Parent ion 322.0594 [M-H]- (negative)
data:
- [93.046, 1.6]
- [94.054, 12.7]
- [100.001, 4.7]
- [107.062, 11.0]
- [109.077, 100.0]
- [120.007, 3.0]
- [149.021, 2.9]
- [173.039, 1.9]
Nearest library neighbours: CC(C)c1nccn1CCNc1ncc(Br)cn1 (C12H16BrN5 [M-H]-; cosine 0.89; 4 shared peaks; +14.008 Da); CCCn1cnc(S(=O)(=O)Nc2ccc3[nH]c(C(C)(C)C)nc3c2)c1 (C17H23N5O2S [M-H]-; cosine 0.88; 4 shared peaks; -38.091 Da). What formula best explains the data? C10H12F3N5O2S. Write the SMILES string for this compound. C(F)(F)(F)c1cc(NS(=O)(=O)c2c(C)nn(C)c2C)[nH]n1. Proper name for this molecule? 1,3,5-trimethyl-N-[3-(trifluoromethyl)-1H-pyrazol-5-yl]-1H-pyrazole-4-sulfonamide. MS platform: Bruker timsTOF Pro 2. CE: 60 eV. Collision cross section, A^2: 163.7.
